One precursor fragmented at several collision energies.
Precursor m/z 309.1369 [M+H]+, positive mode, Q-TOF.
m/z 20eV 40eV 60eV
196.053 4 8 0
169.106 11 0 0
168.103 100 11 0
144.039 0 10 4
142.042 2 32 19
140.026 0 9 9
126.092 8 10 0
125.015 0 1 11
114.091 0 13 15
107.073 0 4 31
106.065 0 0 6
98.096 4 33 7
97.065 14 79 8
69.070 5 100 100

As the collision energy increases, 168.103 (C9H14NO2+) gives way to 69.070 (C5H9+) as the dominant ion.
fragments	168.103 C9H14NO2+, 142.042 C7H9ClN+, 125.015 C7H6Cl+, 114.091 C6H12NO+, 107.073 C7H9N+, 98.096 C6H12N+, 97.065 C6H9O+, 69.070 C5H9+
formula	C16H21ClN2O2
smiles	C1CCC(C(=O)NCCC(=O)Nc2ccc(C)c(Cl)c2)C1
